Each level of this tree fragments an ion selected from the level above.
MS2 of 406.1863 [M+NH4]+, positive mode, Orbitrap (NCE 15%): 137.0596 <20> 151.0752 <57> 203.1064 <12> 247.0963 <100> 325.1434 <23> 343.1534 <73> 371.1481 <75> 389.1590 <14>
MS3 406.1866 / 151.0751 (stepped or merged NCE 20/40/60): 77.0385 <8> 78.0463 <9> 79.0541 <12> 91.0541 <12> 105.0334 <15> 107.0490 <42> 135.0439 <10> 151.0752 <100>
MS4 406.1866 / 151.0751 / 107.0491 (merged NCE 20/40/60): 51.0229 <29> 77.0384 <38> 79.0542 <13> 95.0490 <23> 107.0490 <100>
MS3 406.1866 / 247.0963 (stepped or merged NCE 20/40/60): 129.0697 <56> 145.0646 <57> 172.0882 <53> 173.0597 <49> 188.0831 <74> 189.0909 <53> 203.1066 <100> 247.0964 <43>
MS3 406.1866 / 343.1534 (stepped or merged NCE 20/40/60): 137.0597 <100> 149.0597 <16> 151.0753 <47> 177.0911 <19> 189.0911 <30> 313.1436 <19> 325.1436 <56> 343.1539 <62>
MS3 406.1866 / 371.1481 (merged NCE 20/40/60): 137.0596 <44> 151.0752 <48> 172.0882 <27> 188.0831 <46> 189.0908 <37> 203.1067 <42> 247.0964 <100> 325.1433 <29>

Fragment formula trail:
C21H28NO7+, minus C12H17NO5 gives C9H11O2+, minus C2H4O gives C7H7O+
C21H28NO7+, minus C7H13NO3 gives C14H15O4+
C21H28NO7+, minus CH5NO2 gives C20H23O5+
C21H28NO7+, minus H5NO gives C21H23O6+
formula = C21H24O7
class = Furanoid lignans
name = Trachelogenin
smiles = COc1cc(CC2(O)C(=O)OCC2Cc2ccc(OC)c(OC)c2)ccc1O
